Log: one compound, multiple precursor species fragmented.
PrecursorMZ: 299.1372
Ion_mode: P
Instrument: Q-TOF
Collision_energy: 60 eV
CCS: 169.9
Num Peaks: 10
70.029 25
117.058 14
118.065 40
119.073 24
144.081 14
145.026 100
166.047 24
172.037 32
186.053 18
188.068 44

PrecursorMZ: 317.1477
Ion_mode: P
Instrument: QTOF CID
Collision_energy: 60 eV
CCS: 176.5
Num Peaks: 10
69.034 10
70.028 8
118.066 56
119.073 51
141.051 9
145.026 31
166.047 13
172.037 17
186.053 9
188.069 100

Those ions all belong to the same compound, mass 316.1405 from 299.1372 as [M+H-H2O]+; 316.1404 from 317.1477 as [M+H]+.
Formula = C15H19F3N2O2
Fragments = from the [M+H]+ precursor, 188.069 C9H9F3N+, 172.037 C8H5F3N+, 145.026 C7H4F3+, 119.073 C8H9N+, 69.034 C4H5O+
Smiles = O=C(CCCO)N1CCN(c2ccc(C(F)(F)F)cc2)CC1
